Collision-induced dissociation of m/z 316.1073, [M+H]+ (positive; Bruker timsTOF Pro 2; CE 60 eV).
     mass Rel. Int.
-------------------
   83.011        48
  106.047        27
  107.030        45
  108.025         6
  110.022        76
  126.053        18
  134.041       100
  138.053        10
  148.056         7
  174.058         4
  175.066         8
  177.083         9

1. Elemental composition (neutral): C14H13F4N3O
2. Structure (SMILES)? N#Cc1ccc(F)cc1CN1CCN(CC(F)(F)F)C(=O)C1
